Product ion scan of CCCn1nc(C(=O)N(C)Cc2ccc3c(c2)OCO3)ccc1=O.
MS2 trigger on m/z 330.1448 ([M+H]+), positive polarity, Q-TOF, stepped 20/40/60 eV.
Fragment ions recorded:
strong (>30%): 135.0446 330.1454
medium (5-30%): 77.0386 105.0338
weak (<5%): 79.0544
CCS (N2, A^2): 176.8
